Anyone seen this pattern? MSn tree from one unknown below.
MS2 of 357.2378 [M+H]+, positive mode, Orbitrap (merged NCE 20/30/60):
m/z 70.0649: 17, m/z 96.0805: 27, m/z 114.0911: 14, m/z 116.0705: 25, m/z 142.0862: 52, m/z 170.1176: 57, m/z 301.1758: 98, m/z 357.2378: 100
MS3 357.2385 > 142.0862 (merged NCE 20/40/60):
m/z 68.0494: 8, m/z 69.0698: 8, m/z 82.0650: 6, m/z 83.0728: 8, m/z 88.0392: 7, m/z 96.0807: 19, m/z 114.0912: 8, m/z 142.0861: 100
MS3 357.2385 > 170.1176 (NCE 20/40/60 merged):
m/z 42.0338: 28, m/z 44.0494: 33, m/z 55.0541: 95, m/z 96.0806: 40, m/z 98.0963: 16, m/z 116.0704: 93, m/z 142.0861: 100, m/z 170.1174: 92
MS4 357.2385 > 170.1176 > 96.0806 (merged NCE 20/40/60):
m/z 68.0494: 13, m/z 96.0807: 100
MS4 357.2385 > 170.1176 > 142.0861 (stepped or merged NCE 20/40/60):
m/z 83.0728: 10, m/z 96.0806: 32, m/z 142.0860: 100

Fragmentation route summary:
C18H33N2O5+ -(C11H21NO3)-> C7H12NO2+
C18H33N2O5+ -(C9H17NO3)-> C9H16NO2+ -(C3H6O2)-> C6H10N+
C18H33N2O5+ -(C9H17NO3)-> C9H16NO2+ -(C2H4)-> C7H12NO2+
FORMULA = C18H32N2O5
SMILES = CCOC(=O)CN1CCC(OC2CC(NC(=O)OC(C)(C)C)C2)CC1
